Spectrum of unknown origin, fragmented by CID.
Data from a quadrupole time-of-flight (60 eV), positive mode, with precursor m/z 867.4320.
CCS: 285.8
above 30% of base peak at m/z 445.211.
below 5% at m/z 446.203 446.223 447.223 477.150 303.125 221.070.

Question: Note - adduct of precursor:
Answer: [2M+Na]+
Question: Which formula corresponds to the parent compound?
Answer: C25H30N2O4
Question: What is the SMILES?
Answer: O=C(NCc1ccccc1)C1CCN(C(=O)c2cccc(OCC3CCCO3)c2)CC1
Question: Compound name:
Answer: N-benzyl-1-{3-[(oxolan-2-yl)methoxy]benzoyl}piperidine-4-carboxamide
